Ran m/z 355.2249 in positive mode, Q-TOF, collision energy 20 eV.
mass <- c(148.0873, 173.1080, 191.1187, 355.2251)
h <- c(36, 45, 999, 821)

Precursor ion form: [M+H]+
Possible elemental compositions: C19H26N6O (+2.3 ppm), C14H26F4N6 (+6.0 ppm), C13H31ClN6O3 (+8.5 ppm); 34 CHNOPSFCl formulas within 10 ppm
From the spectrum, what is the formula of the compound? C19H26N6O
How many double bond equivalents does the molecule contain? 10
Output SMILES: Cn1cc(C(=O)N2CCCC2c2ccc(N)nn2)c(C2CCCCC2)n1
